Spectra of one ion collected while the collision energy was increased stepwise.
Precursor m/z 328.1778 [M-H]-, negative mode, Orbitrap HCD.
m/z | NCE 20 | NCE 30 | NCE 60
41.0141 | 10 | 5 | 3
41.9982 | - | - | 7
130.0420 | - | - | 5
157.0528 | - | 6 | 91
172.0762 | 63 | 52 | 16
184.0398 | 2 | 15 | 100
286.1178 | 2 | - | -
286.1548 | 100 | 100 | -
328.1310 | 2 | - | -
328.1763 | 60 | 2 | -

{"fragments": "184.0398 C11H6NO2-; 172.0762 C11H10NO-", "formula": "C17H23N5O2", "name": "H-Arg-4MbetaNA", "smiles": "COc1cc(NC(=O)C(N)CCCN=C(N)N)cc2ccccc12"}
